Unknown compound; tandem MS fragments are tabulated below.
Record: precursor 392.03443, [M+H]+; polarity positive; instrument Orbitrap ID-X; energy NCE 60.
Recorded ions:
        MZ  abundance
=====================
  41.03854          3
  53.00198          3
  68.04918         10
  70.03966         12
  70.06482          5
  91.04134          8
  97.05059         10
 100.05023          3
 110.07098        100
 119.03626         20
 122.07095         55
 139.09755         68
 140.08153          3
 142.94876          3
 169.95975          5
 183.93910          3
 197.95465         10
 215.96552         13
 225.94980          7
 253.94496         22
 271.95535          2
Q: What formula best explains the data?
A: C15H14BrN5O3
Q: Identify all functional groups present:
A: amide, lactam, benzene ring, aryl bromide
Q: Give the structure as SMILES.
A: O=C1COc2cc(Br)cc(C(=O)NCc3nncn3C3CC3)c2N1
